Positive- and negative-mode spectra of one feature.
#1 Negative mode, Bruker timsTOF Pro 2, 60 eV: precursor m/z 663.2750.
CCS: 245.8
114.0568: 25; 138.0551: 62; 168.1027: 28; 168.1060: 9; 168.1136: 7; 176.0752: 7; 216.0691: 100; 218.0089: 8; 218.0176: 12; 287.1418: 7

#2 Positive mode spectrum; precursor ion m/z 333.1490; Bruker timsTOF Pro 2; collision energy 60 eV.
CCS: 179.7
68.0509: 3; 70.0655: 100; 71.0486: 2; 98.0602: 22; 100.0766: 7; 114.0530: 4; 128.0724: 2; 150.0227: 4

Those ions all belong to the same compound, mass 332.1411 from 663.2750 as [2M-H]-; 332.1417 from 333.1490 as [M+H]+.
Formula	C14H24N2O5S
Fragments	from the [M+H]+ precursor, 150.0227 C4H8NO3S+; 100.0766 C5H10NO+; 98.0602 C5H8NO+; 70.0655 C4H8N+
Smiles	CC1CCC(NS(=O)(=O)CC(=O)N2CCCC2C(=O)O)CC1
